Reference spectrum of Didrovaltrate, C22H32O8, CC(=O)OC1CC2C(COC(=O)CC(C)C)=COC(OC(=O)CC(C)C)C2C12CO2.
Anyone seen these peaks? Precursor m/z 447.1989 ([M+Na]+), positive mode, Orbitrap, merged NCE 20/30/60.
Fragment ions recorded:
57.0697 357
79.0539 119
85.0644 162
105.0696 617
133.0648 342
151.0758 114
161.0597 329
261.0732 1000
285.1102 131
345.1307 173
447.1993 532
